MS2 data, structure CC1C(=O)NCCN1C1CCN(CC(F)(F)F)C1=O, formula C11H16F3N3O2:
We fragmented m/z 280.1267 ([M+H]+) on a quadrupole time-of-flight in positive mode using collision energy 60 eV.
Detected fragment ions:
intense, 30-100%: m/z 92.031 [C3H4F2N+] 112.037 [C3H5F3N+]
moderate, 5-30%: m/z 70.065 [C4H8N+] 83.011 [C2H2F3+] 98.061 [C5H8NO+] 110.022 [C3H3F3N+] 138.052 [C5H7F3N+] 166.048 [C6H7F3NO+]
Collision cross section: 157.1
